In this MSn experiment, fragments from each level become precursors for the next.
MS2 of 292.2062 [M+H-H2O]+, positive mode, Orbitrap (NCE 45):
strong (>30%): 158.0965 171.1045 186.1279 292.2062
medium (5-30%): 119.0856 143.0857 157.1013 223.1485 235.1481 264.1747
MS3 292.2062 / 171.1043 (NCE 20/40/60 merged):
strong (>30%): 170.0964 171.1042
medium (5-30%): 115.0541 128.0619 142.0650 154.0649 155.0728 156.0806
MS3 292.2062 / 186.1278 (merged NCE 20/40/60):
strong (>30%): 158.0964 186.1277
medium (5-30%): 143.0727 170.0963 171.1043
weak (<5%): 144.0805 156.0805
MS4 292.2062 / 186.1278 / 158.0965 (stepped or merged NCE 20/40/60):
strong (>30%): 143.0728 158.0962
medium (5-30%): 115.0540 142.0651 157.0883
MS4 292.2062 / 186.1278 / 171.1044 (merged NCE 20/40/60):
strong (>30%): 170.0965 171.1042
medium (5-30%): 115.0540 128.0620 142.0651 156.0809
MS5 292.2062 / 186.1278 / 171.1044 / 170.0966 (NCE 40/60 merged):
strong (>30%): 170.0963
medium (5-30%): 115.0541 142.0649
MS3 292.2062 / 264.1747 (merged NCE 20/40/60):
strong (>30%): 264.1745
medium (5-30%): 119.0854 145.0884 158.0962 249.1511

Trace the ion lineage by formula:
C21H26N+, minus C9H13 gives C12H13N+
C21H26N+, minus C8H10 gives C13H16N+, minus C2H4 gives C11H12N+
C21H26N+, minus C8H10 gives C13H16N+, minus CH3 gives C12H13N+, minus H gives C12H12N+
C21H26N+, minus C2H4 gives C19H22N+
formula	C21H27NO
smiles	Cc1cc(C)cc(C(O)(c2cc(C)cc(C)c2)C2CCCN2)c1
